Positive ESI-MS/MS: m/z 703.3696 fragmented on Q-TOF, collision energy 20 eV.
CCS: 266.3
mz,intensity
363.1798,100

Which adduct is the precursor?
[2M+Na]+
Molecular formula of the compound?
C19H24N4O2
What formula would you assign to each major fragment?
363.1798 C19H24N4NaO2+
